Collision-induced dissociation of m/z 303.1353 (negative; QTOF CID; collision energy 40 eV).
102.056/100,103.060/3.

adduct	[M-H]-
formula	C16H20N2O4
groups	carboxylic acid, amide, lactam, benzene ring
smiles	CCC(NC(=O)Cc1ccc(N2CCCC2=O)cc1)C(=O)O
